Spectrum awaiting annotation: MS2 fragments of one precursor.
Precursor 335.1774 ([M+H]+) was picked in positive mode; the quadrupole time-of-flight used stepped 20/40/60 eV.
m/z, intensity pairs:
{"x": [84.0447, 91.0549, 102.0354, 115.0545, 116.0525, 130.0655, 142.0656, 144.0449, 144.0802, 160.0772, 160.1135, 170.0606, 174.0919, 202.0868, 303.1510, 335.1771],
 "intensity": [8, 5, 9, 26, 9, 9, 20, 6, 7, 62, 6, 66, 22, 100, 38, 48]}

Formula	C18H23FN2O3
Smiles	C(=O)(c1cc2ccccc2n1CCOC)N1CCCOC(CF)C1
